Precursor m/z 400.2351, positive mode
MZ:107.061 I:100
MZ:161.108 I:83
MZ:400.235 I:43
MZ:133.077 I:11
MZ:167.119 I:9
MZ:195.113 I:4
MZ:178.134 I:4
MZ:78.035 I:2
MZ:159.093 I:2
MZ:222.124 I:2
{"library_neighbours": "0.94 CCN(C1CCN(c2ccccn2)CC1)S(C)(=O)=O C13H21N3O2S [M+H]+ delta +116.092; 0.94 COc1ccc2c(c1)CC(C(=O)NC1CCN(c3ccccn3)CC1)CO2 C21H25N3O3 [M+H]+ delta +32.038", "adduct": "[M+H]+", "candidate_formulas": "C14H35ClN7O2P (0.0 ppm), C21H29N5O3 (+2.0 ppm), C21H37NO2S2 (+3.1 ppm), C14H34N5O6P (+7.9 ppm), C13H30FN7O6 (+9.2 ppm); 54 CHNOPSFCl formulas within 10 ppm", "formula": "C21H29N5O3", "name": "2-{6-methyl-2,4-dioxo-1,3-diazaspiro[4.5]decan-3-yl}-N-[1-(pyridin-2-yl)piperidin-4-yl]acetamide", "smiles": "CC1CCCCC12NC(=O)N(CC(=O)NC1CCN(c3ccccn3)CC1)C2=O", "instrument": "Bruker timsTOF Pro 2", "collision_energy": "40 eV", "ccs": "193.7"}
